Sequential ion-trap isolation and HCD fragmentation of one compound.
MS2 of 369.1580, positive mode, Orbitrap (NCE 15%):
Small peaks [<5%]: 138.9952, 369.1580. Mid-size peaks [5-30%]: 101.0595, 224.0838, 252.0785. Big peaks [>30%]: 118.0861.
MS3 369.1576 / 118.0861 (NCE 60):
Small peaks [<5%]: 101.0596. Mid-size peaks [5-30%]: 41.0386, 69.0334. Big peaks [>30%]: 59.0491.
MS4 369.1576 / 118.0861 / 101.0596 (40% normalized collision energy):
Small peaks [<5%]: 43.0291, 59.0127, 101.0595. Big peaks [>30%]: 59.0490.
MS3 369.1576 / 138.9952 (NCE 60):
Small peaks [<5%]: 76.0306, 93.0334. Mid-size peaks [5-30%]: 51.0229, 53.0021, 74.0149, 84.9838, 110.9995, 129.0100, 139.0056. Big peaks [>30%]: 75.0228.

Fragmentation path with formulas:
C18H26ClN2O4+, minus C13H14ClNO2 gives C5H12NO2+, minus H3N gives C5H9O2+
C18H26ClN2O4+, minus C11H22N2O3 gives C7H4ClO+
What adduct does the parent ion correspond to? [M+H]+
Give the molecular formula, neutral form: C18H25ClN2O4
SMILES: COC(=O)CCCNC(=O)C(CC(C)C)NC(=O)c1ccc(Cl)cc1
